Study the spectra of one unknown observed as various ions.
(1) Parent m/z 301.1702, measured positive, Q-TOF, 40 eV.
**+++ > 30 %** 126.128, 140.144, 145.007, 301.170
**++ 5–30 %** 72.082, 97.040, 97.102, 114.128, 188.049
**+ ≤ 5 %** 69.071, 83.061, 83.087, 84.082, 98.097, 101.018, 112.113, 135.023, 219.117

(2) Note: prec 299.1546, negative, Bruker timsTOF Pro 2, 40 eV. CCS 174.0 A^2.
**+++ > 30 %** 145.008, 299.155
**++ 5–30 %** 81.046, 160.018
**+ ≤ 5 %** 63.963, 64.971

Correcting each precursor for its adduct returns 300.1629 from 301.1702 as [M+H]+, 300.1619 from 299.1546 as [M-H]-.
FORMULA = C13H24N4O2S
FRAGMENTS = from the [M+H]+ precursor, 188.049 C6H10N3O2S+; 145.007 C4H5N2O2S+; 140.144 C9H18N+; 126.128 C8H16N+; 114.128 C7H16N+
SMILES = Cn1nccc1S(=O)(=O)NCCN1CCCC(C)(C)C1
NAME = N-[2-(3,3-dimethylpiperidin-1-yl)ethyl]-1-methyl-1H-pyrazole-5-sulfonamide
